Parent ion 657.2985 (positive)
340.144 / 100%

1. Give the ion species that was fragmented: [2M+Na]+
2. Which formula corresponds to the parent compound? C17H20FN3O2
3. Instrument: Bruker timsTOF Pro 2
4. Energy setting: 40 eV
5. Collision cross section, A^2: 261.4
